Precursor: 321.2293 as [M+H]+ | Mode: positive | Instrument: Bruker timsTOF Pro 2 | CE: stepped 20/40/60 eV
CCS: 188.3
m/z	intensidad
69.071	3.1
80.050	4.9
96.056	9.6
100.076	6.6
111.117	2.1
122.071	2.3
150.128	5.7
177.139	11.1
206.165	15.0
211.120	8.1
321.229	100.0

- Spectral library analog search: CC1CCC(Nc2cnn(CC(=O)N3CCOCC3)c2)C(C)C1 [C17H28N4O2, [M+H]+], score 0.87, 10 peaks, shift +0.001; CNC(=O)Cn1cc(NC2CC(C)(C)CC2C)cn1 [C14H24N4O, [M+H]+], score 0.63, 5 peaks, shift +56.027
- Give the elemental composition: C17H28N4O2
- Please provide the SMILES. CC1CCCC(Nc2cnn(CC(=O)N3CCOCC3)c2)C1C
